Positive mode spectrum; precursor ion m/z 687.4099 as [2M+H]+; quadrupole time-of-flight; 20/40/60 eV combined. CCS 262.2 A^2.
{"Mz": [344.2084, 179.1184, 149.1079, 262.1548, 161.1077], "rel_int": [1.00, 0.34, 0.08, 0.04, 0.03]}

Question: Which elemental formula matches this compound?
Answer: C18H25N5O2
Question: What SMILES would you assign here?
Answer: CN(C)c1ccnc(C(=O)NC(c2nccn2C)C2CCOCC2)c1
